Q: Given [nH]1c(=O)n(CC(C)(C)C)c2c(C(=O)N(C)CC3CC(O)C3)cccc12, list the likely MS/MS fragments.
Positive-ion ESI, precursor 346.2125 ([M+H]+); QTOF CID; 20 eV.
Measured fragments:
{98.0964; 9 C6H12N+ / 161.0352; 10 C8H5N2O2+ / 163.0504; 9 C8H7N2O2+ / 231.1130; 100 C13H15N2O2+ / 258.1242; 8 C14H16N3O2+ / 276.1343; 35 C14H18N3O3+ / 328.2021; 11 C19H26N3O2+ / 346.2131; 37 C19H28N3O3+}
Ion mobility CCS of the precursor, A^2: 183.1
